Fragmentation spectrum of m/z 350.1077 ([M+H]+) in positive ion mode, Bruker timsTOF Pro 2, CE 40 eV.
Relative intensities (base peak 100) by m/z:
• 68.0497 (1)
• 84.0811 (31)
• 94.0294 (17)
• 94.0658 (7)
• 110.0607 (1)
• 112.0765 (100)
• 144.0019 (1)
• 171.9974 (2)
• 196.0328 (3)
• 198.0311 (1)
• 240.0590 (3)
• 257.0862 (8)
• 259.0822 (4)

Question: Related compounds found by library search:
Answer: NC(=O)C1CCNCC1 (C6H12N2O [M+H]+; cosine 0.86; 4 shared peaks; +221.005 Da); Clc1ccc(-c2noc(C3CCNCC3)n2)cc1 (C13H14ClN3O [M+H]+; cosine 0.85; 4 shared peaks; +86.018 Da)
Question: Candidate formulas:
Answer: C13H10F3N9 (-2.0 ppm), C17H17ClFN3O2 (+3.1 ppm), C15H11N9O2 (-9.0 ppm); 85 CHNOPSFCl formulas within 10 ppm
Question: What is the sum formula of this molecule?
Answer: C17H17ClFN3O2
Question: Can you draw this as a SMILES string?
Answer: O=C(Nc1ccc(F)c(Cl)c1)C1CCN(C(=O)c2ccc[nH]2)CC1
